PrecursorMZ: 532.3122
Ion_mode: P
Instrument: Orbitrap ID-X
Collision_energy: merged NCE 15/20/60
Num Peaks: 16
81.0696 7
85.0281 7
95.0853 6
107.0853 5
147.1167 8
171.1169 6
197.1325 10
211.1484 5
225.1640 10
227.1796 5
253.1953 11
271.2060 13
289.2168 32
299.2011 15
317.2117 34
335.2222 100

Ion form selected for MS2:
[M+NH4]+
Formula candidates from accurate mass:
C21H39FN10S2 (-0.2 ppm), C28H36F6N2 (+0.2 ppm), C26H42O10 (+1.1 ppm), C20H38ClF3N8O2 (+4.9 ppm); 93 CHNOPSFCl formulas within 5 ppm
Which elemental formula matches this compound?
C26H42O10
Key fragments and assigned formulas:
335.2222 C20H31O4+, 317.2117 C20H29O3+, 299.2011 C20H27O2+, 289.2168 C19H29O2+, 271.2060 C19H27O+, 253.1953 C19H25+, 225.1640 C17H21+, 197.1325 C15H17+
Top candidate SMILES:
CC1(CCOC2OC(CO)C(O)C(O)C2O)CCC23OC2(C1)C(O)CC1C(C)(C(=O)O)CCCC13C
